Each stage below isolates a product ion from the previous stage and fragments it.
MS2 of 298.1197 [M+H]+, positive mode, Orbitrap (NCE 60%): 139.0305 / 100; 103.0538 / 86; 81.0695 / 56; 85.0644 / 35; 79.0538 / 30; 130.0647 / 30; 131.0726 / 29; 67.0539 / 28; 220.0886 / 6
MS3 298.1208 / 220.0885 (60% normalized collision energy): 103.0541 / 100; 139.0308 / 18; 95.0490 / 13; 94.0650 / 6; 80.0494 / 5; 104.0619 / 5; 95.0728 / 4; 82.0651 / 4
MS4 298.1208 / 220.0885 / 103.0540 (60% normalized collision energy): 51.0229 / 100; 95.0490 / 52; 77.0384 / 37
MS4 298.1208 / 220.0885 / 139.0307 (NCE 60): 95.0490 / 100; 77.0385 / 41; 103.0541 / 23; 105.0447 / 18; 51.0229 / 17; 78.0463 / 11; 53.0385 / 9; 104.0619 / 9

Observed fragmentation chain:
C15H21ClNO3+, minus C2H6O3 gives C13H15ClN+, minus C5H8ClN gives C8H7+
C15H21ClNO3+, minus C2H6O3 gives C13H15ClN+, minus C5H7N gives C8H8Cl+
Write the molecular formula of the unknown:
C15H20ClNO3
Which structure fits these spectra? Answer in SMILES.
O=C(O)CC1CCN(CC(O)c2cccc(Cl)c2)CC1
